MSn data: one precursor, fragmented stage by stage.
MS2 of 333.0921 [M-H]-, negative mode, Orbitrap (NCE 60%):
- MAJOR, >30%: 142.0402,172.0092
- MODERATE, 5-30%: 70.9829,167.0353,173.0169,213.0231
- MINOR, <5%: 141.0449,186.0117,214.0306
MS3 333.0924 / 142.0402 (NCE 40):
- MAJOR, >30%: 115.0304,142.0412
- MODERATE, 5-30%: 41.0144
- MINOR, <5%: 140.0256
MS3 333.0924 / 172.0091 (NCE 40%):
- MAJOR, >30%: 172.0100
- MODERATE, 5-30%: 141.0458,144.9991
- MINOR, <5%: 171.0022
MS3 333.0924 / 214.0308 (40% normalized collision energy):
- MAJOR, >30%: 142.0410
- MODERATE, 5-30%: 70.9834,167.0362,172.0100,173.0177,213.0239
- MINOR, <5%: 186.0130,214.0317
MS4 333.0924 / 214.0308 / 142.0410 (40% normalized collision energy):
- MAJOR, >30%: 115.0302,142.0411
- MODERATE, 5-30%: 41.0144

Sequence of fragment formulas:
C17H13N6S-, minus C8H9N4 gives C9H4N2S-
Q: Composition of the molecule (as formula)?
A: C17H14N6S
Q: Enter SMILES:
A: c1ccc(CNc2nc(-c3cccc(-n4cnnn4)c3)cs2)cc1
